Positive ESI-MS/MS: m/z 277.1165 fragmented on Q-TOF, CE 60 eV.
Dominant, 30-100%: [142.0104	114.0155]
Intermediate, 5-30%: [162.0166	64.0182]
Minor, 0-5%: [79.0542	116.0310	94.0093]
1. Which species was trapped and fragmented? [M+H]+
2. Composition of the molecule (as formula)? C12H15F3N2O2
3. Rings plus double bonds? 5
4. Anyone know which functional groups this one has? amide, trifluoromethyl
5. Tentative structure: CCC1(CNC(=O)c2ccc(C(F)(F)F)[nH]2)COC1
6. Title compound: N-[(3-ethyloxetan-3-yl)methyl]-5-(trifluoromethyl)-1H-pyrrole-2-carboxamide
